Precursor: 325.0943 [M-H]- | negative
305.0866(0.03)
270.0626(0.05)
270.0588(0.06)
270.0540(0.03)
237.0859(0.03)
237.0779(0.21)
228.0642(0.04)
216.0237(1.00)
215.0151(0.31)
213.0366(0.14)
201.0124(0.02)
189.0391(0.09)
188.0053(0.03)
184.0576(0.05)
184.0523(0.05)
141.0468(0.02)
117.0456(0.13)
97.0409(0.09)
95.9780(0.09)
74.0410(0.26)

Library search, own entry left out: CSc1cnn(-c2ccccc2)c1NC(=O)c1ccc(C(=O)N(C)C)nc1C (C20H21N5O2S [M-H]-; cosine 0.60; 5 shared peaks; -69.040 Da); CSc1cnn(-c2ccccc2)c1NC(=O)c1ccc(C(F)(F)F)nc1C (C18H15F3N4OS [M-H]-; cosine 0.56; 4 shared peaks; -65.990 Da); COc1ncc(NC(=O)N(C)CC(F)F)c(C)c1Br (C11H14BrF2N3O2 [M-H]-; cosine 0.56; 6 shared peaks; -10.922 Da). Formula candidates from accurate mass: C6H18ClF3N8S (0.0 ppm), C14H16F2N4OS (+0.9 ppm), C15H17F2N2O2P (+6.2 ppm), C11H17ClF6N2 (+9.6 ppm); 64 CHNOPSFCl formulas within 10 ppm. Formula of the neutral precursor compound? C14H16F2N4OS. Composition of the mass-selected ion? C14H15F2N4OS-. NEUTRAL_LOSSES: FH (hydrogen fluoride) to 305.0866. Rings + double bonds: 8. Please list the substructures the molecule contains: urea, thioether, benzene ring, pyrazole. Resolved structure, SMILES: CSc1cnn(-c2ccccc2)c1NC(=O)N(C)CC(F)F. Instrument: Bruker timsTOF Pro 2. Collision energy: 40 eV. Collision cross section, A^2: 169.9.
